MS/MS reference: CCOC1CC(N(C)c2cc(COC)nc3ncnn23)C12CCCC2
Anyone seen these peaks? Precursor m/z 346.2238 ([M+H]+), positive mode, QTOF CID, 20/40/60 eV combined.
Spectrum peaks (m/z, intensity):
ABUNDANT [30-100%]: 79.054 194.104 346.224 | LESS ABUNDANT [5-30%]: 68.050 77.039 81.070 91.055 107.086 153.128 162.078 | LOW ABUNDANCE [0-5%]: 97.102 125.097
Collision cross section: 184.9
